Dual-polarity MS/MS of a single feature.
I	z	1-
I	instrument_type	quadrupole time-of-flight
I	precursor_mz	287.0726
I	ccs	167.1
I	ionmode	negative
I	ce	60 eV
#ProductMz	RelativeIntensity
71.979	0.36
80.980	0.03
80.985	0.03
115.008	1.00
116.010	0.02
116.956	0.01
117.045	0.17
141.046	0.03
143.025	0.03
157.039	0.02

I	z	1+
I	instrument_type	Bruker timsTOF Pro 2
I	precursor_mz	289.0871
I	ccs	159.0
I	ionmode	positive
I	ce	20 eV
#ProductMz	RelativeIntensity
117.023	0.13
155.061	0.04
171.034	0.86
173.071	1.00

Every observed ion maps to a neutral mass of 288.0799 from 287.0726 as [M-H]-; 288.0798 from 289.0871 as [M+H]+.
Molecular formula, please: C12H12N6OS. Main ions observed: from the [M-H]- precursor, 143.025 C8H3N2O-; 117.045 C7H5N2-; 115.008 C2H3N4S-. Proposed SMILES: Cn1nnnc1SCCC(=O)Nc1ccccc1C#N.
